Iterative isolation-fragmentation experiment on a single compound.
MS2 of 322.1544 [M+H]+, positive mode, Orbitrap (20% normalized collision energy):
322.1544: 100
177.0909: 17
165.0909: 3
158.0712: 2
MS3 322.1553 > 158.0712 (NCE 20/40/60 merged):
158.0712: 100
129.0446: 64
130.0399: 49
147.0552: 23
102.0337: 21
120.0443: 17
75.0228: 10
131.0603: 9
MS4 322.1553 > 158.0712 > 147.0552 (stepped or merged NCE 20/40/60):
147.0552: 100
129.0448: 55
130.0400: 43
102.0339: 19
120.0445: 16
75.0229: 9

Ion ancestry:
C19H20N3O2+ -(C10H12O2)-> C9H8N3+
Question: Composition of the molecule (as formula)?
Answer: C19H19N3O2
Question: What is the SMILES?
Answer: COc1cc2c(cc1OC)CN(c1cnc3ccccc3n1)CC2
Question: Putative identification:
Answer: 2-(6,7-dimethoxy-1,2,3,4-tetrahydroisoquinolin-2-yl)quinoxaline
